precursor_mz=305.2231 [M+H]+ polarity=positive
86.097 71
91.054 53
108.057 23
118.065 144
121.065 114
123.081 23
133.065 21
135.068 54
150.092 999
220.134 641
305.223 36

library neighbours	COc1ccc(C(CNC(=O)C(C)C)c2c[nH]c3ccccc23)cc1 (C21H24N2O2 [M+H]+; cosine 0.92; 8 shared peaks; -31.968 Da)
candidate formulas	C11H28N8S (+0.2 ppm), C18H28N2O2 (+2.5 ppm), C11H25FN8O (+7.5 ppm), C15H32N2O2S (-8.6 ppm), C13H26F2N6 (-9.5 ppm); 9 CHNOPSFCl formulas within 10 ppm
formula	C18H28N2O2
precursor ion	C18H29N2O2+
diagnostic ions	91.054 = benzyl/tropylium
rdbe	6
smiles	COc1ccc(C(CNC(=O)C(C)C)N2CCCCC2)cc1
instrument	Bruker timsTOF Pro 2
collision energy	stepped 20/40/60 eV
ccs	176.3
